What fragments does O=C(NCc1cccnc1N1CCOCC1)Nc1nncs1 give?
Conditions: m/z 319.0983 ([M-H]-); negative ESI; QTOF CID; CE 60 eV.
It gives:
66.0103:87 72.9883:20 99.9974:100[C2H2N3S-]
